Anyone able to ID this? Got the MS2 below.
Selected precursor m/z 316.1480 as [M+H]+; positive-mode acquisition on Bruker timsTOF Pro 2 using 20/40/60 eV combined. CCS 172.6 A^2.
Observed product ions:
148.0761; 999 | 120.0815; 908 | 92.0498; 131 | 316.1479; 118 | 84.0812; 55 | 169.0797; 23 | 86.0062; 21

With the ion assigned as [M+H]+, the free molecule has mass 316.1480 - 1.0073 = 315.1407.
formula_candidates=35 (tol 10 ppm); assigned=C17H21N3OS; error=+0.6 ppm; rdbe=9
Explaining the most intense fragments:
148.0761 C9H10NO+, loss of C8H12N2S
120.0815 C8H10N+, loss of C9H12N2OS
92.0498 C6H6N+, loss of C11H16N2OS
84.0812 C5H10N+, loss of C12H12N2OS; tetrahydropyridinium (piperidine type)
Substructure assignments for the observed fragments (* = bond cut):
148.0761 *C(=O)CCCc1ccccn1
120.0815 *CCCc1ccccn1
92.0498 *Cc1ccccn1
84.0812 *C1CCCCN1*
In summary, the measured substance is O=C(CCCc1ccccn1)N1CCCCC1c1nccs1, of composition C17H21N3OS.
